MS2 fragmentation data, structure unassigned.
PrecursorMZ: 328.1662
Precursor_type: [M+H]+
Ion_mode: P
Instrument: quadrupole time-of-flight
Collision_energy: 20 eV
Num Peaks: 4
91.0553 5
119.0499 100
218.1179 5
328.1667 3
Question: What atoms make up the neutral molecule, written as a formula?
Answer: C18H21N3O3
Question: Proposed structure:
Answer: C1(c2nc(C3CC3)no2)C(C)OCCN1C(=O)c1cccc(C)c1
